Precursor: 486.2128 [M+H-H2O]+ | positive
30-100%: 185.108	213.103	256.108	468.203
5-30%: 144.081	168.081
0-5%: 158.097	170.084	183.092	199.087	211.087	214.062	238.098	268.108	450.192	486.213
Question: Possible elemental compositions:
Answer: C17H35F2N7O4S2 (+0.2 ppm), C21H36F3NO7S (-0.7 ppm), C27H29N5O5 (-1.6 ppm), C23H38Cl2F3NO3 (-4.0 ppm), C24H36ClF2N3O2S (-4.8 ppm); 124 CHNOPSFCl formulas within 5 ppm
Question: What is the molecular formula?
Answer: C27H29N5O5
Question: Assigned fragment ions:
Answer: 468.203 C27H26N5O3+; 256.108 C14H14N3O2+; 213.103 C13H13N2O+; 185.108 C12H13N2+; 168.081 C12H10N+; 144.081 C10H10N+
Question: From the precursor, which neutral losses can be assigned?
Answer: H2O (water) to 468.203
Question: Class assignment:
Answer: Benzodiazines
Question: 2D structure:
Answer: CC(C)C1(O)NC(=O)C(CC2(O)c3ccccc3N3C(=O)C(C)(C)NC32)n2c1nc1ccccc1c2=O
Question: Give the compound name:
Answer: Scequinadoline I
Question: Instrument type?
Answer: Orbitrap ID-X
Question: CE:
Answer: NCE 15/20/60 merged
